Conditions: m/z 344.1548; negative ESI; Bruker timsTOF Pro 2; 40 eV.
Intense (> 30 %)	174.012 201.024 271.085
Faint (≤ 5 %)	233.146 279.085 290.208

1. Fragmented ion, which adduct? [M-H]-
2. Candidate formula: C17H23N5OS
3. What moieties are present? thiophene
4. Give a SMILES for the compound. CCOC(CCNc1ccc2nnc(-c3ccsc3)n2n1)C(C)C
